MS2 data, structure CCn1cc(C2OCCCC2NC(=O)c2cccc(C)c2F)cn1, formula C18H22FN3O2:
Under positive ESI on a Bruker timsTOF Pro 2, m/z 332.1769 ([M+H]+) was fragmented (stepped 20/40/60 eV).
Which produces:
179.1187 999
137.0405 397 C8H6FO+
109.0768 224
109.0456 189 C7H6F+
151.0876 90
81.0451 81 C4H5N2+
123.0921 59 C7H11N2+
236.1086 50 C13H15FNO2+
83.0294 45
332.1762 32 C18H23FN3O2+
97.0769 29 C5H9N2+
154.0669 26 C8H9FNO+
